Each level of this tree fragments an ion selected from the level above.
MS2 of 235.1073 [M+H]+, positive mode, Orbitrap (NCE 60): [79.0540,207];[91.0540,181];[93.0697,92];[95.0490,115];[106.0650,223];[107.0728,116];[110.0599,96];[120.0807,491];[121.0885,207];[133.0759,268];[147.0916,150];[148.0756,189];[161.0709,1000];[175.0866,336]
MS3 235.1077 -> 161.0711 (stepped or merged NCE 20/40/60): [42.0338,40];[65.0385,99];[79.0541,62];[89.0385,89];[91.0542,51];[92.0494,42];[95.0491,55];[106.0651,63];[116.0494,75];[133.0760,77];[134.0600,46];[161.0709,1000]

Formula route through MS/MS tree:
C12H15N2O3+ -(C3H6O2)-> C9H9N2O+
Top-ranked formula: C12H14N2O3
Structure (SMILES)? Cc1nc2onc(C)c2c(C)c1CCC(=O)O
